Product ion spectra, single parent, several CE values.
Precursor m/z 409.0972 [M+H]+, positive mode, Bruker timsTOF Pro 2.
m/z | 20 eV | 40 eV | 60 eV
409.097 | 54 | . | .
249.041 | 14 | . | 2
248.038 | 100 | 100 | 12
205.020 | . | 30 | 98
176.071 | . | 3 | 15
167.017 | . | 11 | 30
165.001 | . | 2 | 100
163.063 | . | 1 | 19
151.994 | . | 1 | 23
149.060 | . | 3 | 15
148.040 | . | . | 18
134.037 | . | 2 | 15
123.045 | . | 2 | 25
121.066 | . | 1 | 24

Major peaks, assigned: 248.038 C12H10NO3S+; 123.045 C7H7O2+; 121.066 C8H9O+. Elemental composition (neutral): C20H16N4O4S. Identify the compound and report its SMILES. COc1cccc(-c2nc(C(=O)Nc3cccc(-c4nnco4)c3)cs2)c1OC.
